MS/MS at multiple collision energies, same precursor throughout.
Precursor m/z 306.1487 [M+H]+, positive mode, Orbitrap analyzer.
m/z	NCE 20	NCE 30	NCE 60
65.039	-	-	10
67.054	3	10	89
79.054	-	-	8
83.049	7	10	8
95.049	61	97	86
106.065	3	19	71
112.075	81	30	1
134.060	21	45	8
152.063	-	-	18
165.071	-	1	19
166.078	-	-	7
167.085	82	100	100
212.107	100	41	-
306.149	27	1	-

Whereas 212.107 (C14H14NO+) is the most intense fragment under gentle conditions, 167.085 (C13H11+) prevails under harsh ones.
formula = C20H19NO2
smiles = O=C(NCCc1ccoc1)C(c1ccccc1)c1ccccc1
